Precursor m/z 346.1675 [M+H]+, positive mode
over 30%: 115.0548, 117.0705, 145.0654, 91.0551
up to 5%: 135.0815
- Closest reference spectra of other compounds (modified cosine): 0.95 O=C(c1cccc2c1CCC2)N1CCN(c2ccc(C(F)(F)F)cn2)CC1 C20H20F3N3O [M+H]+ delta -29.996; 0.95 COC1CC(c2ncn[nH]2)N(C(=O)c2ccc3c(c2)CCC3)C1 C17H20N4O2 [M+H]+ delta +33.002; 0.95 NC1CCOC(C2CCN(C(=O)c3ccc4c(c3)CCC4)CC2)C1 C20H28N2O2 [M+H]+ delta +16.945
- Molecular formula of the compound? C20H19N5O
- Annotated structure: O=C(c1ccc2c(c1)CCC2)N1CCn2c(nnc2-c2cccnc2)C1
- Instrument: Bruker timsTOF Pro 2
- CE: 60 eV
- CCS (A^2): 191.4
